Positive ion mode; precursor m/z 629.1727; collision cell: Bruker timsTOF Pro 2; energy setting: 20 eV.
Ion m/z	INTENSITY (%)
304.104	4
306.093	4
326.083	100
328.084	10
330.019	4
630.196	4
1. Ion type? [2M+Na]+
2. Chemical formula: C16H17NO3S
3. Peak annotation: 326.083 C16H17NNaO3S+
4. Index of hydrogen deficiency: 9
